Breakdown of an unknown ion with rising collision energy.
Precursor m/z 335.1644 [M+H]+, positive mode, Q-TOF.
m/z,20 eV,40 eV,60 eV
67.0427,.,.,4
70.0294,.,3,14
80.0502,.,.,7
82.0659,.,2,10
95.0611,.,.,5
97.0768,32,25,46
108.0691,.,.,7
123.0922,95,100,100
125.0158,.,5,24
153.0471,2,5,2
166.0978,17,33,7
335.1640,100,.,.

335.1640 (C17H24ClN4O+) is most intense at low collision energy but is overtaken by 123.0922 (C7H11N2+) at high collision energy.
Formula	C17H23ClN4O
Smiles	Cc1nn(C)cc1C(C)NC(=O)NC(C)(C)c1cccc(Cl)c1
